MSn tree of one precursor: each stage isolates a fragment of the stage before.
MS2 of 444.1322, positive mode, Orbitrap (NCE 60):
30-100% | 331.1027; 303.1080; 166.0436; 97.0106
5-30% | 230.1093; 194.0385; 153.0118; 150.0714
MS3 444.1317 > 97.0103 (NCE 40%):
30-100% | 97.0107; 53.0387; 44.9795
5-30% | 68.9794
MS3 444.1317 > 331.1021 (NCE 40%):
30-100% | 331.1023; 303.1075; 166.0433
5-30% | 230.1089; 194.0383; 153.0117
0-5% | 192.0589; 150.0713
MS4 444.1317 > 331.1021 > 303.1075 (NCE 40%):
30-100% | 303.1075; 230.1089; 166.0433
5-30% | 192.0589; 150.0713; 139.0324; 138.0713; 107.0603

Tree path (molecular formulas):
C21H23FN5OS2+ -(C16H18FN5OS)-> C5H5S+
C21H23FN5OS2+ -(C5H7NS)-> C16H16FN4OS+ -(CO)-> C15H16FN4S+
1. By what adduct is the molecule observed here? [M+H]+
2. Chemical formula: C21H22FN5OS2
3. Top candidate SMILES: O=C(CSc1cc(N2CCN(c3ccccc3F)CC2)ncn1)NCc1cccs1
